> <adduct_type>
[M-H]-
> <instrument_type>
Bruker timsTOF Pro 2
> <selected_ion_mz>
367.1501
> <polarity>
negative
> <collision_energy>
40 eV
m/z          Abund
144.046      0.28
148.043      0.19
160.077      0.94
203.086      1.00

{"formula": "C18H25FN2O3S", "groups": "amide, sulfonamide, benzene ring, aryl fluoride", "smiles": "CC(CC(=O)N1CC(S(=O)(=O)NC2CCCC2)C1)c1ccccc1F"}
